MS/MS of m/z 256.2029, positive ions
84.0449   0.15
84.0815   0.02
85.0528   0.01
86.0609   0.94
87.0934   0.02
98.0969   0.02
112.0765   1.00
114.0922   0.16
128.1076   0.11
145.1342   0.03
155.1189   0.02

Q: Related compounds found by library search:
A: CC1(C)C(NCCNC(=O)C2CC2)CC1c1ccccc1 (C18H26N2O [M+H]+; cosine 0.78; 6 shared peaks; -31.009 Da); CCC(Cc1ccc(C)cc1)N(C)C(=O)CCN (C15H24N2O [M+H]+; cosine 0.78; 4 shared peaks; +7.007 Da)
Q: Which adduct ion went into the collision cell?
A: [M+H]+
Q: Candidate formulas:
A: C13H25N3O2 (+3.7 ppm)
Q: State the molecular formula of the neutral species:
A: C13H25N3O2
Q: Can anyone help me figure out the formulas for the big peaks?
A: 145.1342 C7H17N2O+, 128.1076 C7H14NO+, 114.0922 C6H12NO+, 112.0765 C6H10NO+, 86.0609 C4H8NO+, 84.0449 C4H6NO+
Q: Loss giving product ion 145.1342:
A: C6H9NO
Q: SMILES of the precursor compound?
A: CCN1CC(NC(C)CC2COCCN2)CC1=O
Q: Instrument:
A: Bruker timsTOF Pro 2
Q: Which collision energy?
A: 40 eV
